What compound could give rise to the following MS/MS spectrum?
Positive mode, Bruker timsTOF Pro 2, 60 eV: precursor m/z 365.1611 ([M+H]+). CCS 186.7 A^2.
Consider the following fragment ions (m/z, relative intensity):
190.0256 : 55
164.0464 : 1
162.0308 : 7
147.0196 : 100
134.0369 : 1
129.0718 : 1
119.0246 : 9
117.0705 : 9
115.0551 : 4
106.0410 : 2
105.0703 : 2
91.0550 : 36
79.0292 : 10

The [M+H]+ assignment implies a neutral mass of 365.1611 - 1.0073 = 364.1538 Da.
Candidates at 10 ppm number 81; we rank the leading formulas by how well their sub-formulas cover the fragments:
C20H20N4O3 +0.8 ppm, 99%
C17H21FN4O4 -2.4 ppm, 99%
C14H21N8O2P +3.6 ppm, 76%
Candidate C20H20N4O3 preferred (+0.8 ppm, RDBE 13); candidates such as C17H21FN4O4 achieve the same coverage only with more heteroatom kinds.
Explained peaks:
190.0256 C8H4N3O3+, loss of C12H17N
162.0308 C7H4N3O2+, loss of C13H17NO
147.0196 C7H3N2O2+, loss of C13H18N2O
117.0705 C9H9+, loss of C11H12N4O3
115.0551 C9H7+, loss of C11H14N4O3
91.0550 C7H7+, loss of C13H14N4O3; benzyl/tropylium
Assign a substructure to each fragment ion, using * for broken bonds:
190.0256 *C(=O)c1cnc2[nH]c(=O)[nH]c(=O)c2c1
162.0308 *c1cnc2[nH]c(=O)[nH]c(=O)c2c1
117.0705 *C(*)CCc1ccccc1
115.0551 *C(*)CCc1ccccc1
ID: O=C(c1cnc2[nH]c(=O)[nH]c(=O)c2c1)N1CCCC1CCc1ccccc1  FORMULA: C20H20N4O3
